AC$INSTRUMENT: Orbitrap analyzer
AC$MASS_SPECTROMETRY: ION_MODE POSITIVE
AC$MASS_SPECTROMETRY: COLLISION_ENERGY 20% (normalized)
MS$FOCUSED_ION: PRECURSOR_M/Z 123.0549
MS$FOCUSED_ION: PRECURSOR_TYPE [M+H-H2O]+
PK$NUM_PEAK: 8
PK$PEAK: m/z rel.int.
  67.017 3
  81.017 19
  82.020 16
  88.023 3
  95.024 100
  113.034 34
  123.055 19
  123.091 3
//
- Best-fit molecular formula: C6H8N2O2
- Tentative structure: CCn1ccc(C(=O)O)n1
